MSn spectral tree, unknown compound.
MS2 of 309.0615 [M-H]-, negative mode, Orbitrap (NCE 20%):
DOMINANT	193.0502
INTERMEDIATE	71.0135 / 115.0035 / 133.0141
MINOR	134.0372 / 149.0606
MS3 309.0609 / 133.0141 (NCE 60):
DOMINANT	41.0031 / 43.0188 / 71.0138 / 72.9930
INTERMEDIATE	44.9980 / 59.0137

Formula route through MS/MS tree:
C14H13O8-, minus C10H8O3 gives C4H5O5-
Question: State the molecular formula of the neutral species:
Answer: C14H14O8
Question: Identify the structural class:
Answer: Hydroxycinnamic acids and derivatives
Question: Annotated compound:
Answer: feruloyl malate
Question: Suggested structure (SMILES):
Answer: COc1cc(C=CC(=O)OC(CC(=O)O)C(=O)O)ccc1O
